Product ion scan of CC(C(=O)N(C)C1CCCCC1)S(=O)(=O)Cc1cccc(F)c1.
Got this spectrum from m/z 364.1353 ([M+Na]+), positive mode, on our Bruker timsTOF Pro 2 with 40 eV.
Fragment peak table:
105.0711  4
109.0506  15
134.0948  100 = C7H13NNa+
176.1038  3 = C9H15NNaO+
176.1089  4
177.1056  3
180.0926  2
190.1201  4 = C10H17NNaO+
191.1271  15
364.1292  4
